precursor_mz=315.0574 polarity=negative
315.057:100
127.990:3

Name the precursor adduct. [M-H]-
Formula: C13H17ClN2O3S
Putative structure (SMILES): C1(C)(C)CCCC1C(=O)NS(=O)(=O)c1cncc(Cl)c1
Instrument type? Orbitrap ID-X
CE: 20% (normalized)
